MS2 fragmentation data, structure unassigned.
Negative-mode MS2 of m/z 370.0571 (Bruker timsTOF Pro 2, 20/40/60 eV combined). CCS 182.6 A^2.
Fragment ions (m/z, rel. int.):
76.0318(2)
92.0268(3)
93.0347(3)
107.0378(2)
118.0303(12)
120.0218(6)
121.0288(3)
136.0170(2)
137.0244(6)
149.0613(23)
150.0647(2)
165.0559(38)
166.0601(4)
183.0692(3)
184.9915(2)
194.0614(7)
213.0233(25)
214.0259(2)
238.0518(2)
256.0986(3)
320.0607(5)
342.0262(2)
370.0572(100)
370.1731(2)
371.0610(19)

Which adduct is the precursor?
[M-H]-
PRECURSOR_FORMULA:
C16H14F2NO5S-
Fragment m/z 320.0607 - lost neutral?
CF2
Molecular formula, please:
C16H15F2NO5S
What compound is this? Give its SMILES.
CCOC(=O)c1ccc(S(=O)(=O)Nc2ccccc2OC(F)F)cc1
